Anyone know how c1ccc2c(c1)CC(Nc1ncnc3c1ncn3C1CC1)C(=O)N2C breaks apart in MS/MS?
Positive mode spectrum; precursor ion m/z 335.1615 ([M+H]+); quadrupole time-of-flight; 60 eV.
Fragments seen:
mzs = [89.0393,90.0470,91.0547,105.0453,105.0702,115.0547,116.0517,117.0578,119.0357,120.0814,128.0501,130.0654,131.0734,132.0814,136.0625,145.0529,159.0674,160.0764,176.0938,216.0890];
intensities = [30,43,354,21,49,72,20,1000,44,108,22,61,49,828,140,76,31,78,64,32];
